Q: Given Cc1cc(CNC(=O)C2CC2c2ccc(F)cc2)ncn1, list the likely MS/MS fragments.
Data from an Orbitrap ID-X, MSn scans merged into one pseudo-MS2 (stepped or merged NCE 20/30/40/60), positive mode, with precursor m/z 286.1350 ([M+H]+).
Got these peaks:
medium, 5-30%: 173.0511, 95.0603 [C5H7N2+], 123.0791 [C6H9N3+], 115.0542 [C9H7+], 286.1353 [C16H17FN3O+], 268.1246 [C16H15FN3+], 109.0448 [C7H6F+], 125.0385 [C10H5+], 53.0386 [C4H5+]
tall, >30%: 163.0555 [C10H8FO+], 135.0604 [C9H8F+], 124.0869 [C6H10N3+]
